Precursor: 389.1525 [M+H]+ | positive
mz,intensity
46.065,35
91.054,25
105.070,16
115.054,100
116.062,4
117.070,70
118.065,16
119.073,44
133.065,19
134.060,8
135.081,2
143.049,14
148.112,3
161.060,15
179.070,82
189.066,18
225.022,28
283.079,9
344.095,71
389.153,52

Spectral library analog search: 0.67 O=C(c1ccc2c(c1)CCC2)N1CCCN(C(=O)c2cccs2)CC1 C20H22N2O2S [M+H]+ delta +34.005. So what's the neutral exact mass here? 388.1457. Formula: C20H24N2O4S. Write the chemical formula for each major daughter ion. 344.095 C18H18NO4S+; 119.073 C8H9N+; 117.070 C9H9+; 115.054 C9H7+; 46.065 C2H8N+. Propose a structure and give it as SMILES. O=S(=O)(NCC(c1ccccc1)N(C)C)c1cc(C(=O)O)cc2c1CCC2. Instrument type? Orbitrap ID-X. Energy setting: NCE 20/30/60 merged.
